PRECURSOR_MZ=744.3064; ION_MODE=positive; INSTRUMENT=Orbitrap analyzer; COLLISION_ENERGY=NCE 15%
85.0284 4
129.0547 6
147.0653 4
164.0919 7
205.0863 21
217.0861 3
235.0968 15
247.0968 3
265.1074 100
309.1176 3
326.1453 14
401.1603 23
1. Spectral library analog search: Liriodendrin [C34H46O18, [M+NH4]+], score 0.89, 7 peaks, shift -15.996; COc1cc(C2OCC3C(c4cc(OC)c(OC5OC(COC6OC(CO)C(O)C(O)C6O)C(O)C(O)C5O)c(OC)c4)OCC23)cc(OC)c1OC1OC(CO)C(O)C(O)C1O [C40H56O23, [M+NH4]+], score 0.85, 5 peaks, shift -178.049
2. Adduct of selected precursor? [M+NH4]+
3. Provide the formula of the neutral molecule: C34H46O17
4. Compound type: Lignans, neolignans and related compounds / Lignan glycosides
5. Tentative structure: COc1cc(C2OCC3C(c4cc(OC)c(OC5OC(CO)C(O)C(O)C5OC5OC(C)C(O)C(O)C5O)c(OC)c4)OCC23)cc(OC)c1O
